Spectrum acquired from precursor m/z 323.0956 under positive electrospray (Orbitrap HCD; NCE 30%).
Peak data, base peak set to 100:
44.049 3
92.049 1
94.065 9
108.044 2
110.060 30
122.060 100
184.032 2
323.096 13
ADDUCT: [M+H]+
FORMULA: C16H16ClFN2O2
SMILES: COc1ncccc1CN(C)C(=O)Cc1c(F)cccc1Cl
NAME: 2-(2-CHLORO-6-FLUOROPHENYL)-N-[(2-METHOXYPYRIDIN-3-YL)METHYL]-N-METHYLACETAMIDE
